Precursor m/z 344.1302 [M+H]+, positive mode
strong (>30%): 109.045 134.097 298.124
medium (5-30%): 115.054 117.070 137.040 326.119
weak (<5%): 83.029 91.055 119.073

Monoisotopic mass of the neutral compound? 343.1220
Molecular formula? C19H18FNO4
What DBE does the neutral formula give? 11
Structure, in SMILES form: OC(=O)C(C)(CNC(=O)C1Cc2cc(F)ccc2O1)c1ccccc1
MS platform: Bruker timsTOF Pro 2
CE: stepped 20/40/60 eV
Collision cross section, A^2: 178.4
